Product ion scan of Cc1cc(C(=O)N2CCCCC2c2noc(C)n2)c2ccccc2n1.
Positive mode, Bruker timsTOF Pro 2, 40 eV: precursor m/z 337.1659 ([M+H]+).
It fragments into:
115.0552:6 142.0656:100[C10H8N+] 143.0730:55[C10H9N+] 144.0810:37[C10H10N+] 159.0922:7[C10H11N2+] 160.0762:8 170.0605:77[C11H8NO+] 185.0711:13[C11H9N2O+] 187.0871:9[C11H11N2O+] 212.0827:16 225.1026:9[C14H13N2O+] 225.1391:9[C15H17N2+] 253.1344:45[C16H17N2O+] 337.1669:11[C19H21N4O2+]
